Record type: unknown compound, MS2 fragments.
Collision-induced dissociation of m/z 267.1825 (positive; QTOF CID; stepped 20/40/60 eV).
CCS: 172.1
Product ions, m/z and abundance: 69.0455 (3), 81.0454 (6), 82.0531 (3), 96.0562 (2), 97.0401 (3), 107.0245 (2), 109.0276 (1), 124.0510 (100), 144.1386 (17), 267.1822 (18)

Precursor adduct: [M+H]+. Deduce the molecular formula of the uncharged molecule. C13H22N4O2. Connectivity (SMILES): CC(C)CC1COCCN1C(=O)Nc1cnn(C)c1.
